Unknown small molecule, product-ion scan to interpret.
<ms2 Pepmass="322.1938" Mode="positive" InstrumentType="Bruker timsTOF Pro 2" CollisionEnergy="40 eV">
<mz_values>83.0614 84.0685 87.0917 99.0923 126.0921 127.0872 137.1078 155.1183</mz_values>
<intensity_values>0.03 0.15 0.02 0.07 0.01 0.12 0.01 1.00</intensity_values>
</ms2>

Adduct [M+H]+ -> M = 322.1938 - 1.0073 = 321.1865 Da
Accurate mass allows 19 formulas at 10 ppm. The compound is C17H24FN3O2 (+3.9 ppm, 7 rings plus double bonds).
Peak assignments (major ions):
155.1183 C8H15N2O+, loss of C9H10FNO
127.0872 C6H11N2O+, loss of C11H14FNO
99.0923 C5H11N2+, loss of C12H14FNO2
84.0685 C4H8N2+, loss of C13H17FNO2
With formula C17H24FN3O2, the structure that explains the spectrum is C(=O)(N(C)Cc1ccccc1F)C1(N2CCNCC2)CCOC1.
